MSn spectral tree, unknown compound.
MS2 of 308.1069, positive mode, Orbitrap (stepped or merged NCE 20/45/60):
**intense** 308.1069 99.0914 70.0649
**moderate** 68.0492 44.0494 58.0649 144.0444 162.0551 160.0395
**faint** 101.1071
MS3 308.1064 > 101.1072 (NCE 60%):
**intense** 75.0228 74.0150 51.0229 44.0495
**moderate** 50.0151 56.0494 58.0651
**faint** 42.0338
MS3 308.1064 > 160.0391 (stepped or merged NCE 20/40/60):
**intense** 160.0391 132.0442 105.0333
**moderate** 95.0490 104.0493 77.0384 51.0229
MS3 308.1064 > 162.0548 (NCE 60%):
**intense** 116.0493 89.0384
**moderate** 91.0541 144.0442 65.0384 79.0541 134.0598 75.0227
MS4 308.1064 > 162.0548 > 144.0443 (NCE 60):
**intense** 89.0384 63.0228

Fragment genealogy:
C14H18N3O3S+ -(C9H5NO3S)-> C5H13N2+
ADDUCT	[M+H]+
FORMULA	C14H17N3O3S
CLASS	Organoheterocyclic compounds > Isoquinolines and derivatives > Isoquinolones and derivatives
NAME	Hydroxyfasudil
SMILES	c1ccc2c(=O)[nH]ccc2c1S(=O)(=O)N1CCCNCC1
